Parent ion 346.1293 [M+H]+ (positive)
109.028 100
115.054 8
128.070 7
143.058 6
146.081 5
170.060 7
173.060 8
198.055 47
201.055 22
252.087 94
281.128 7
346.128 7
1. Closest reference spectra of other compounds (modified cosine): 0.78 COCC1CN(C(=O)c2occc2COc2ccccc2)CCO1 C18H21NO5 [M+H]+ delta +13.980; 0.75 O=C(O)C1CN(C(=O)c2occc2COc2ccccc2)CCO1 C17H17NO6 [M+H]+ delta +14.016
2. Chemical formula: C18H19NO6
3. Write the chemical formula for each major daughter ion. 252.087 C12H14NO5+; 201.055 C12H9O3+; 198.055 C12H8NO2+; 173.060 C11H9O2+; 109.028 C6H5O2+
4. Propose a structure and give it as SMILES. O=C(O)CC1CN(C(=O)c2occc2COc2ccccc2)CCO1
5. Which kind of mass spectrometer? Bruker timsTOF Pro 2
6. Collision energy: 20/40/60 eV combined
7. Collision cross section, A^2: 180.8
